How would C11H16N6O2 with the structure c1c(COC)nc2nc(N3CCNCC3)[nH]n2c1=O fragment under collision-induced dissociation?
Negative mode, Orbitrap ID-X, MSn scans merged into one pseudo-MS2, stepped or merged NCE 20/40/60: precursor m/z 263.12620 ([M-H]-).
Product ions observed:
- intense [> 30 %]: 206.06758 [C8H8N5O2-] 263.12500 [C11H15N6O2-]
- moderate [5–30 %]: 66.00943 153.07753 [C6H9N4O-] 175.04925 [C7H5N5O-] 179.05671 [C7H7N4O2-] 191.10439 [C8H11N6-] 232.10686 [C10H12N6O-]
